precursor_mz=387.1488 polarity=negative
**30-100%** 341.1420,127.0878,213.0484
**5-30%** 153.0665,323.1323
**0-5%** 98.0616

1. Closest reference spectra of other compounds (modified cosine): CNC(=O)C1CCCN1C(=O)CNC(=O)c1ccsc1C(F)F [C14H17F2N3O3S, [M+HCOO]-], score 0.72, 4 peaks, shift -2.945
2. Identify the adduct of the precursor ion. [M+HCOO]-
3. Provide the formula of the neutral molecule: C15H20F2N4O3
4. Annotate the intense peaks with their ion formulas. 341.1420 C15H19F2N4O3-; 323.1323 C15H17F2N4O2-; 213.0484 C9H7F2N2O2-; 153.0665 C7H9N2O2-; 127.0878 C6H11N2O-
5. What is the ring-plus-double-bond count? 7
6. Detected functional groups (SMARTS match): lactam; urea; pyridine
7. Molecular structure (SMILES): c1(CNC(=O)NC2C(=O)NCCC2C)ccnc(OCC(F)F)c1
8. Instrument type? Bruker timsTOF Pro 2
9. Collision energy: 20/40/60 eV combined
10. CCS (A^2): 195.3
